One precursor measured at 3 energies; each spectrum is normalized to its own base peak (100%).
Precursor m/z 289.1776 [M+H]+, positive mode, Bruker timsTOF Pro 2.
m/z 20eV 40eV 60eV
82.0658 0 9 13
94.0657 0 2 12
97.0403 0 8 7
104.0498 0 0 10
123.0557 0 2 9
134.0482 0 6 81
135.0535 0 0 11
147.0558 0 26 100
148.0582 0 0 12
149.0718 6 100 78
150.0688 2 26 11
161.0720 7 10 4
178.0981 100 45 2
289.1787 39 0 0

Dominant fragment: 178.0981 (C9H12N3O+) at low energy, 147.0558 (C8H7N2O+) at high energy.
Fragments: 178.0981 C9H12N3O+; 149.0718 C8H9N2O+; 147.0558 C8H7N2O+; 82.0658 C5H8N+
Formula: C14H20N6O
Smiles: C1CCN(Cc2ncnn2C(C)C)C1c1ccc(O)nn1
Name: 6-(1-{[1-(propan-2-yl)-1H-1,2,4-triazol-5-yl]methyl}pyrrolidin-2-yl)pyridazin-3-ol
